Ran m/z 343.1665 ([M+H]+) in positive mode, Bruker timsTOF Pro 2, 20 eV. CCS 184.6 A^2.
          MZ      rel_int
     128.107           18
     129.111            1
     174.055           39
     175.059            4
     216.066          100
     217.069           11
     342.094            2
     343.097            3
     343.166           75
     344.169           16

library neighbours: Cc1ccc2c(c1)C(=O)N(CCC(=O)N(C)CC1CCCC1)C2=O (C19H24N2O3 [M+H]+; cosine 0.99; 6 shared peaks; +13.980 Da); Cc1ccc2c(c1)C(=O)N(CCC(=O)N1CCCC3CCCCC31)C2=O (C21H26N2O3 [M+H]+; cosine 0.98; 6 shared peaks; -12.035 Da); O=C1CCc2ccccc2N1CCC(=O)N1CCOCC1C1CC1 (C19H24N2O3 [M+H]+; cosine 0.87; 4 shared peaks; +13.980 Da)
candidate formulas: C19H22N2O4 (+3.7 ppm), C14H20F2N6O2 (-6.9 ppm), C16H32ClFS2 (-7.5 ppm); 55 CHNOPSFCl formulas within 10 ppm
formula: C19H22N2O4
fragments: 216.066 C12H10NO3+, 174.055 C10H8NO2+, 128.107 C7H14NO+
smiles: Cc1ccc2c(c1)C(=O)N(CCC(=O)N1CCOC3CCCC31)C2=O
